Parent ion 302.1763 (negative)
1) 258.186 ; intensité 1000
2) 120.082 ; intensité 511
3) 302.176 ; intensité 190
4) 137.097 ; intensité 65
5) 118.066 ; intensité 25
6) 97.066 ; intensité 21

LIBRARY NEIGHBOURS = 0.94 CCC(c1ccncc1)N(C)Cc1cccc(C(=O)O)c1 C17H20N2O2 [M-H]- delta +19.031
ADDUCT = [M-H]-
CANDIDATE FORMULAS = C18H25NO3 (+0.4 ppm), C15H26FNO4 (-3.3 ppm), C12H26N5O2P (+3.8 ppm), C13H25F4NO2 (+4.7 ppm); 8 CHNOPSFCl formulas within 5 ppm
FORMULA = C18H25NO3
PRECURSOR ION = C18H24NO3-
FRAGMENTS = 258.186 C17H24NO-; 137.097 C9H13O-; 120.082 C8H10N-
GROUPS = carboxylic acid, amide, benzene ring
SMILES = Cc1ccc(NC(=O)C2CCC(C)(C(=O)O)C2(C)C)cc1C
INSTRUMENT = Orbitrap ID-X, MSn scans merged into one pseudo-MS2
COLLISION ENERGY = NCE 20/40/45/60 merged
